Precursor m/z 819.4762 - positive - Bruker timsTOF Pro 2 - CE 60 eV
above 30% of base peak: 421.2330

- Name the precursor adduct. [2M+Na]+
- Enter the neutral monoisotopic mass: 398.2430
- Elemental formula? C21H30N6O2
- Can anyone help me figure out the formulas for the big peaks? 421.2330 C21H30N6NaO2+
